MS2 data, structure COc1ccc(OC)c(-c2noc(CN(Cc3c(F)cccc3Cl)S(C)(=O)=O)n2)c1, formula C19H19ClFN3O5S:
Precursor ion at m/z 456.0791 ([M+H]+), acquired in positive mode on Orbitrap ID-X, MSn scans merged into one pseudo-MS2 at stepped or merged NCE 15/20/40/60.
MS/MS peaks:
83.0290 ... 0.02; 107.0291 ... 0.07 "C7H4F+"; 108.0369 ... 0.03 "C7H5F+"; 143.0056 ... 1.00 "C7H5ClF+"; 228.0817 ... 0.02; 250.0097 ... 0.27 "C9H10ClFNO2S+"; 342.1246 ... 0.05 "C18H17FN3O3+"; 346.0751 ... 0.07 "C17H14ClFN3O2+"; 377.0935 ... 0.11 "C18H17ClFN3O3+"; 456.0784 ... 0.03 "C19H20ClFN3O5S+"
